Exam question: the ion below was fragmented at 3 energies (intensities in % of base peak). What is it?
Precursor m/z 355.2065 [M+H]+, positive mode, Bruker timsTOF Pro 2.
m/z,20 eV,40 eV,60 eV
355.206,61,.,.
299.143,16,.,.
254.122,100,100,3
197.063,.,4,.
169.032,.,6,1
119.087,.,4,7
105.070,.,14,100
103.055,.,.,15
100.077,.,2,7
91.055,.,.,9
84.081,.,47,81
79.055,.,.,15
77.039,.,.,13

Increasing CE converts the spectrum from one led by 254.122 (C13H20NO2S+) to one led by 105.070 (C8H9+).
For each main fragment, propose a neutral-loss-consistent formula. 299.143 C14H23N2O3S+; 254.122 C13H20NO2S+; 105.070 C8H9+; 103.055 C8H7+; 84.081 C5H10N+; 77.039 C6H5+
Formula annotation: C18H30N2O3S
Propose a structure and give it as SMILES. CCN(CCS(=O)(=O)c1cc(C)ccc1C)CC(=O)NC(C)(C)C
